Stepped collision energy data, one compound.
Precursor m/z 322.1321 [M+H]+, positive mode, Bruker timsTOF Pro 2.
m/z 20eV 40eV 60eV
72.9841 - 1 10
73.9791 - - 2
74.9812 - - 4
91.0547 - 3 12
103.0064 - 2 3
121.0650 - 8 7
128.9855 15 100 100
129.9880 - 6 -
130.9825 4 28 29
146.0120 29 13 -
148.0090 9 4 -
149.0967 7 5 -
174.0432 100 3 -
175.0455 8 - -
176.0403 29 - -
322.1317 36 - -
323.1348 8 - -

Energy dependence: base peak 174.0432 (C6H9ClN3O+) at low CE -> 128.9855 (C4H2ClN2O+) at high CE.
1. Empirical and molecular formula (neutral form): C16H20ClN3O2
2. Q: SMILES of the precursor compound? CCn1ncc(Cl)c1C(=O)NC(C)(C)c1ccccc1OC
